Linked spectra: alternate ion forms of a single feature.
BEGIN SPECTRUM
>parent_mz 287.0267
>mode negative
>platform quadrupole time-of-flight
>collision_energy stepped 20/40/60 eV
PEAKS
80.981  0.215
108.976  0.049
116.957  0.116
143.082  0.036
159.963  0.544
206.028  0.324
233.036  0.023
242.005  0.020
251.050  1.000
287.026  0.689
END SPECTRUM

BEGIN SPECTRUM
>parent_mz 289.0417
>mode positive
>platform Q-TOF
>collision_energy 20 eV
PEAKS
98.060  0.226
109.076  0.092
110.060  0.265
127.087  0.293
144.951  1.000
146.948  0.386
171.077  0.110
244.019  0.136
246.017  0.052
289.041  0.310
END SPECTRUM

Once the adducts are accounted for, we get 288.0340 from 287.0267 as [M-H]-, 288.0344 from 289.0417 as [M+H]+.
1. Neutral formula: C11H13ClN2O3S
2. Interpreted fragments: from the [M-H]- precursor, 251.050 C11H11N2O3S-, 206.028 C10H8NO2S-, 159.963 C5H3ClNOS-, 116.957 C4H2ClS-, 80.981 C4HS-
3. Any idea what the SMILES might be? NC(=O)C1(O)CCN(C(=O)c2ccc(Cl)s2)CC1
4. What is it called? 1-(5-chlorothiophene-2-carbonyl)-4-hydroxypiperidine-4-carboxamide
